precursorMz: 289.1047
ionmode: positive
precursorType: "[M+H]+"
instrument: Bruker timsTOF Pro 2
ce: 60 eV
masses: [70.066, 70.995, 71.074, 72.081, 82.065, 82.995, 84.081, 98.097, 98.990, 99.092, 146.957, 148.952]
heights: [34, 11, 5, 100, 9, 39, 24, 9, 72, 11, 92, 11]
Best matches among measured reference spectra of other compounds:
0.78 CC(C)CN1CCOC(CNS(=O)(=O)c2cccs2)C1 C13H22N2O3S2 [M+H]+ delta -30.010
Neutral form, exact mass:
288.0966
Neutral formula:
C12H20N2O2S2
Structure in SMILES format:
CCC1CN(C)CCCN1S(=O)(=O)c1cccs1
Compound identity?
2-ethyl-4-methyl-1-(thiophene-2-sulfonyl)-1,4-diazepane
